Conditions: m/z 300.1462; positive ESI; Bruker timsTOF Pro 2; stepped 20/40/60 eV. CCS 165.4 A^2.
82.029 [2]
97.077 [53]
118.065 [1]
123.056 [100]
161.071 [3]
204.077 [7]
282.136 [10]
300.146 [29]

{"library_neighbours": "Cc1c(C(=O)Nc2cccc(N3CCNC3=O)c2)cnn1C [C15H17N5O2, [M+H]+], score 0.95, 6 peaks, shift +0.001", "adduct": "[M+H]+", "candidate_formulas": "C15H17N5O2 (+2.3 ppm), C11H22FNO7 (+3.0 ppm), C10H17F4N5O (+6.7 ppm), C10H23FN3O4P (-7.0 ppm); 26 CHNOPSFCl formulas within 10 ppm", "formula": "C15H17N5O2", "fragments": "282.136 C15H16N5O+; 204.077 C10H10N3O2+; 161.071 C9H9N2O+; 123.056 C6H7N2O+; 97.077 C5H9N2+", "neutral_losses": "H2O (water) to 282.136", "smiles": "Cc1nn(C)cc1C(=O)Nc1cccc(N2CCNC2=O)c1"}
